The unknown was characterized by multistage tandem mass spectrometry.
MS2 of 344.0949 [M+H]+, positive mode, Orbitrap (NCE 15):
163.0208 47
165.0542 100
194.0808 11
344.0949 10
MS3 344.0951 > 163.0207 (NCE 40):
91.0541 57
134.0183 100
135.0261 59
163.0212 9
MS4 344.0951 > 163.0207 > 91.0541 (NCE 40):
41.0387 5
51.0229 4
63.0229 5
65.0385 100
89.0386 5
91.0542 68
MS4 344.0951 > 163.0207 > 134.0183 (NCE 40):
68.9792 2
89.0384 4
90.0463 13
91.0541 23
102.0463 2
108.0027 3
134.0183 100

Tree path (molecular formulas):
C18H18NO4S+ -(C9H11NO3)-> C9H7OS+ -(C2OS)-> C7H7+
C18H18NO4S+ -(C9H11NO3)-> C9H7OS+ -(CHO)-> C8H6S+
Q: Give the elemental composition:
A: C18H17NO4S
Q: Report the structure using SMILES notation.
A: O=C(NCc1cc(-c2ccoc2)cs1)c1cccc(OC)c1OC
